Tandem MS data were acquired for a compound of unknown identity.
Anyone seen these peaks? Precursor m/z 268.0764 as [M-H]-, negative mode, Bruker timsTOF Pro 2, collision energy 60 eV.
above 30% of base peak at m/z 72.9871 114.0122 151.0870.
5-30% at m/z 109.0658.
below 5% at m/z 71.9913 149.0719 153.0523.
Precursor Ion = C11H14N3O3S-
Formula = C11H15N3O3S
Smiles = Cc1nnc(NC(=O)C2CCCCC2C(=O)O)s1
